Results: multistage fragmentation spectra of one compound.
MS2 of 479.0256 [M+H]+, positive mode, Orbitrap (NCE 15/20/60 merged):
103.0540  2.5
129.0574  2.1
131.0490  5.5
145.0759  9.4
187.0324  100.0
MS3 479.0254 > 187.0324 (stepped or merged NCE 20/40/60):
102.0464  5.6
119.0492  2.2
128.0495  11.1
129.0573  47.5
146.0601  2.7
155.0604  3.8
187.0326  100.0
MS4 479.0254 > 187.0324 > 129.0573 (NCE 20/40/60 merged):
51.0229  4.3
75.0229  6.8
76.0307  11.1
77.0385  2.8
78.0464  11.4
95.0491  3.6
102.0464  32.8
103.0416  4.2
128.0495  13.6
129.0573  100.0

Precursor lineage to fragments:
C21H18Cl3N4OS+ -(C11H11Cl3N2O)-> C10H7N2S+ -(CNS)-> C9H7N+
Q: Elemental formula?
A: C21H17Cl3N4OS
Q: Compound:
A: salubrinal
Q: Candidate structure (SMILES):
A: O=C(C=Cc1ccccc1)NC(NC(=S)Nc1cccc2cccnc12)C(Cl)(Cl)Cl
